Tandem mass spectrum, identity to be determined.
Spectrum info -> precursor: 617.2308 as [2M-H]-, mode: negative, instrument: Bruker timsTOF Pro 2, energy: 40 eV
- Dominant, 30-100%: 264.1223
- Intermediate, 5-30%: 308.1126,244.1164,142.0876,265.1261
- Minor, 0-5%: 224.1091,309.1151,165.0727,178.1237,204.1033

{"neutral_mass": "309.1188", "precursor_ion": "C26H35F6N2O8-", "fragments": "224.1091 C12H15FNO2-; 142.0876 C7H12NO2-", "formula": "C13H18F3NO4", "rdbe": "4", "groups": "carboxylic acid, amide, pyrrolidine, trifluoromethyl", "smiles": "C1CC(C(=O)O)(C(F)(F)F)CN1C(=O)C1(C)CCCOC1"}
